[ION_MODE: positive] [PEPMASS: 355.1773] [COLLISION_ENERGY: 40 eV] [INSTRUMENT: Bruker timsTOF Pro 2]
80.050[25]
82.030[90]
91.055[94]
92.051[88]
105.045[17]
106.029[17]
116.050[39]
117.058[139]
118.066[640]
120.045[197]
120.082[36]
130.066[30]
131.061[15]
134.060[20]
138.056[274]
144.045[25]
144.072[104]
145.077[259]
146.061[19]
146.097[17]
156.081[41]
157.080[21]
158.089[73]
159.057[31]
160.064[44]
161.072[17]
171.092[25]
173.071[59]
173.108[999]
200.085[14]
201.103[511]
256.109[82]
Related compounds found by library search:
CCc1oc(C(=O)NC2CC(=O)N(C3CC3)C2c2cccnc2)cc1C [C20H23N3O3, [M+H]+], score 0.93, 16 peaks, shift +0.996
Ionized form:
[M+H]+
Theoretical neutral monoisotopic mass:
354.1692
Which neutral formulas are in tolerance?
C19H22N4O3 (+2.4 ppm), C12H19FN10O2 (+6.7 ppm), C16H23F5N2O (-8.6 ppm); 52 CHNOPSFCl formulas within 10 ppm
Elemental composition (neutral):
C19H22N4O3
Report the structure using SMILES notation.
CCc1onc(C)c1C(=O)NC1CC(=O)N(C2CC2)C1c1cccnc1
